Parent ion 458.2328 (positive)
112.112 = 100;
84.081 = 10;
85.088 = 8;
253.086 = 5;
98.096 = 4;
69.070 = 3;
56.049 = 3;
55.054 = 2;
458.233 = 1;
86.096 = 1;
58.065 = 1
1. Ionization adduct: [M+H]+
2. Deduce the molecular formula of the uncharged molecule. C29H31NO4
3. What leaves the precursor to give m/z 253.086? C13H19NO
4. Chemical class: Flavonoids / Hydroxyflavonoids
5. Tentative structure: CC1=C(c2ccc(O)cc2)C(c2ccc(OCCN3CCCCC3)cc2)Oc2cc(O)ccc21
6. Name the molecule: rac-Acolbifene
7. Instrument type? Orbitrap ID-X
8. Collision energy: 45% (normalized)
